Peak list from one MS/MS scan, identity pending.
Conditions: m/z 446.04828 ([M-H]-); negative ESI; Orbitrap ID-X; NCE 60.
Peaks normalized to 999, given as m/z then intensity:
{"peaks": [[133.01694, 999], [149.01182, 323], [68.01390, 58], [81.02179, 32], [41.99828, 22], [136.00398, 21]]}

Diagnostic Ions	41.99828 = cyanate
Formula	C19H17N3O6S2
Groups	methoxy, sulfonamide, benzene ring, thiazole
Smiles	COc1ccc(CN(c2nccs2)S(=O)(=O)c2ccc3[nH]c(=O)oc3c2)c(OC)c1
Name	N-(2,4-Dimethoxybenzyl)-2-oxo-N-(thiazol-2-yl)-2,3-dihydrobenzo[d]oxazole-6-sulfonamide
